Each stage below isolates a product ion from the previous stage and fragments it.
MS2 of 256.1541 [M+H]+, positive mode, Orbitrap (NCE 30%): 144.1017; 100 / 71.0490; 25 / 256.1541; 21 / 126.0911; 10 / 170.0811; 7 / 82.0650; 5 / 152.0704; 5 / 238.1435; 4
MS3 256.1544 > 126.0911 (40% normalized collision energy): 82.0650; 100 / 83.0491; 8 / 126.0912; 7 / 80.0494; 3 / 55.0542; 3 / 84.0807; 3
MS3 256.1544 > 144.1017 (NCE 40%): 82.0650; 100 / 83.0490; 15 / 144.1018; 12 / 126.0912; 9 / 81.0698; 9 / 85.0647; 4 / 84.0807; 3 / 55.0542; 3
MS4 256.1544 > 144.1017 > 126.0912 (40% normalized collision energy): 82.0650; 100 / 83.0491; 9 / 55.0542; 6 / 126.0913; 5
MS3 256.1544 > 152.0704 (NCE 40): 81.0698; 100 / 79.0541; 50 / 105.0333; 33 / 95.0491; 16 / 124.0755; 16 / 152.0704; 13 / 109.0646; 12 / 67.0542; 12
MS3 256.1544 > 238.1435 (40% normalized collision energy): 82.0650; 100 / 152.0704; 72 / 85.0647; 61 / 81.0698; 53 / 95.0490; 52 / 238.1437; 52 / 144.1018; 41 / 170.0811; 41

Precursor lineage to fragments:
C13H22NO4+ -(C6H10O3)-> C7H12NO+
C13H22NO4+ -(C6H8O2)-> C7H14NO2+ -(H2O)-> C7H12NO+
C13H22NO4+ -(C5H12O2)-> C8H10NO2+
C13H22NO4+ -(H2O)-> C13H20NO3+
Q: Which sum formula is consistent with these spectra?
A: C13H21NO4
Q: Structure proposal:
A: O=C(O)CC1CCN(C(=O)CC2CCCO2)CC1
